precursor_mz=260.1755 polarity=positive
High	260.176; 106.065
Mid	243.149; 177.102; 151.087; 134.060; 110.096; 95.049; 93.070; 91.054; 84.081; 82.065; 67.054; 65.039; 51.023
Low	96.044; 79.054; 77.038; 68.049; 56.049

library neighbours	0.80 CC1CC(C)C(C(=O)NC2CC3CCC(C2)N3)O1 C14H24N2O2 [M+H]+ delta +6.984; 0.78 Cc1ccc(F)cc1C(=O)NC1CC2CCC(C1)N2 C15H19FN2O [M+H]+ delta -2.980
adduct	[M+H]+
neutral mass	259.1685
formula	C15H21N3O
fragments	151.087 C8H11N2O+; 106.065 C7H8N+; 93.070 C7H9+
smiles	O=C(CCc1ccncc1)NC1CC2CCC(C1)N2
instrument	Orbitrap ID-X, MSn scans merged into one pseudo-MS2
collision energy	NCE 20/40/45/60 merged
